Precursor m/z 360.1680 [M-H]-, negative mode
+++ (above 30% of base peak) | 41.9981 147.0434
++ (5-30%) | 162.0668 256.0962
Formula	C17H23N5O4
Fragments	162.0668 C8H8N3O-, 147.0434 C7H5N3O-, 41.9981 CNO-
Smiles	CCOC(=O)NC1CCN(C(=O)c2cc(C)nc3c2c(=O)[nH]n3C)CC1
Instrument	Orbitrap ID-X
Collision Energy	NCE 60
